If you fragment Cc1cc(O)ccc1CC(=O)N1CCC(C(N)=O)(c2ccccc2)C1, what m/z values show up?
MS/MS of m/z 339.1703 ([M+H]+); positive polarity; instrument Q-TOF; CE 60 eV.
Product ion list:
77.0393 (127, C6H5+), 91.0552 (211, C7H7+), 103.0549 (76, C8H7+), 105.0705 (52, C8H9+), 115.0553 (117, C9H7+), 117.0709 (257, C9H9+), 118.0657 (21, C8H8N+), 121.0657 (999, C8H9O+), 127.0542 (20, C10H7+), 128.0626 (56, C10H8+), 129.0711 (136, C10H9+), 144.0820 (42, C10H10N+), 146.0972 (395, C10H12N+)
Collision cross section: 182.2
